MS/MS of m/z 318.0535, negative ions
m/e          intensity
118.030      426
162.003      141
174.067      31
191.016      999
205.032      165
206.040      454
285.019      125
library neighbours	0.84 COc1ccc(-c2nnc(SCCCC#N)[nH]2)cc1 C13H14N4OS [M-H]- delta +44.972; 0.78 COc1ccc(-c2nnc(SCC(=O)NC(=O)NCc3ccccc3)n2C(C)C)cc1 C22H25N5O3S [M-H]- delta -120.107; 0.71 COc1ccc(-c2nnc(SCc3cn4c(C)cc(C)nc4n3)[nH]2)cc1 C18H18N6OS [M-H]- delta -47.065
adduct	[M-H]-
candidate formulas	C12H12F3N3O2S (+1.7 ppm), C15H6FN7O (-3.2 ppm), C11H17ClF3NO2S (-4.0 ppm), C12H9F4N3O3 (+8.7 ppm); 72 CHNOPSFCl formulas within 10 ppm
formula	C12H12F3N3O2S
groups	alcohol; methoxy; thioether; benzene ring; trifluoromethyl
smiles	COc1ccc(-c2nnc(SCC(O)C(F)(F)F)[nH]2)cc1
name	1,1,1-trifluoro-3-{[5-(4-methoxyphenyl)-4H-1,2,4-triazol-3-yl]sulfanyl}propan-2-ol
instrument	Bruker timsTOF Pro 2
collision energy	40 eV
ccs	168.2
